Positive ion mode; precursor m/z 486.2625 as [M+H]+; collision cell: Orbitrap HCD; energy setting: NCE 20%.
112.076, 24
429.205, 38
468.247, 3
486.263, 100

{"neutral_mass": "485.2539", "formula": "C27H31N7O2", "precursor_ion": "C27H32N7O2+", "fragments": "429.205 C24H25N6O2+", "smiles": "C=CC(=O)Nc1cc(Nc2nccc(-c3cn(C)c4ccccc34)n2)c(OC)cc1N(C)CCNC"}
